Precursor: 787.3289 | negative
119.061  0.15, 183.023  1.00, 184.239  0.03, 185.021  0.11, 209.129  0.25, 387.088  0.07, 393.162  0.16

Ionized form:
[2M-H]-
Exact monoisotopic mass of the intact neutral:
394.1675
MolecularFormula:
C18H26N4O4S
Write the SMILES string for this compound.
CC1CCCN(C(=O)C2CC(=O)N(c3cccc(S(N)(=O)=O)c3)C2)C1CN
Instrument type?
Bruker timsTOF Pro 2
Collision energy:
20/40/60 eV combined
Collision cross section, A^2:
272.0
